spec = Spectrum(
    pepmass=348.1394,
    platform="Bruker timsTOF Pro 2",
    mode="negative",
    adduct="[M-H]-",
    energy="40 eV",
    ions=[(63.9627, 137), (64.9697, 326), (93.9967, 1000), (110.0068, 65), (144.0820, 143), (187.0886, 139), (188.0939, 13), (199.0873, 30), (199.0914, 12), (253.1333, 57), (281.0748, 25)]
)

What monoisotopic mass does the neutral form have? 349.1460. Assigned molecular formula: C17H23N3O3S. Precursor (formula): C17H22N3O3S-. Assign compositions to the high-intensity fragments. 144.0820 C10H10N-; 93.9967 CH4NO2S-; 64.9697 HO2S-. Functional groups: amide, sulfonamide, benzene ring, indole, piperidine. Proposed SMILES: CNS(=O)(=O)C1CCN(C(=O)c2cc3c(C)cc(C)cc3[nH]2)CC1.
